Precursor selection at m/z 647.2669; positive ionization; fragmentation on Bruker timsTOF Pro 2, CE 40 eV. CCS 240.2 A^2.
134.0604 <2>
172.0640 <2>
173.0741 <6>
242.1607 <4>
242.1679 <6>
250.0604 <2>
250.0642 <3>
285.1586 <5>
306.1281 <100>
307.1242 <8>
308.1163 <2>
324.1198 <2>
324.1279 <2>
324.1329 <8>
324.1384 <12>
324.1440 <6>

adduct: [2M+H]+
neutral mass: 323.1304
formula: C15H21N3O3S
precursor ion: C30H43N6O6S2+
smiles: CCC(C)n1cnc(S(=O)(=O)Nc2cc(CO)ccc2C)c1
